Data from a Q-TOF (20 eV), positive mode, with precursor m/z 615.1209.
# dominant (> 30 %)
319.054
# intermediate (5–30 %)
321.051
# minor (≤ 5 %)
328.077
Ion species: [2M+Na]+. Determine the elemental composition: C13H16N2O2S2. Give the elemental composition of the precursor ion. C26H32N4NaO4S4+. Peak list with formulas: 319.054 C13H16N2NaO2S2+.
